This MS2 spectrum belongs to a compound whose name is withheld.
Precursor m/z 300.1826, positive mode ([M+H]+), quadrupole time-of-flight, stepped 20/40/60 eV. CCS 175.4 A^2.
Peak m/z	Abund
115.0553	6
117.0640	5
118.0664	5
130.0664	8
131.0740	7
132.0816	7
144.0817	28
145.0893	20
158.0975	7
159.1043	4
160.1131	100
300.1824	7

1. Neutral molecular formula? C16H21N5O
2. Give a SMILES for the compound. CC(NC(=O)C1(c2ccc(N(C)C)cc2)CC1)c1nc[nH]n1
